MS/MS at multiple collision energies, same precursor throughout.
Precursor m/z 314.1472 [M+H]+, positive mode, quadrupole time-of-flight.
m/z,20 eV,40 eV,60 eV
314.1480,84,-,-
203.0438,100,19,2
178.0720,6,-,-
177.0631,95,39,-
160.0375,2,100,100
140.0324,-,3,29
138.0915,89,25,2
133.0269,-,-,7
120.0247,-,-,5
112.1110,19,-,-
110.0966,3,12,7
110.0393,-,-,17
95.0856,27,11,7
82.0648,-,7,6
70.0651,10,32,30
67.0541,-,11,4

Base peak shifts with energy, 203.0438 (C8H6F3N2O+) first, then 160.0375 (C7H5F3N+) at the top of the ramp.
Q: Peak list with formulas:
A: 203.0438 C8H6F3N2O+; 177.0631 C7H8F3N2+; 160.0375 C7H5F3N+; 138.0915 C8H12NO+; 112.1110 C7H14N+; 110.0966 C7H12N+; 110.0393 C6H5FN+; 95.0856 C7H11+
Q: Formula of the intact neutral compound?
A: C15H18F3N3O
Q: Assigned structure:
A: O=C(NCc1cccc(C(F)(F)F)n1)NCC1CC1C1CC1
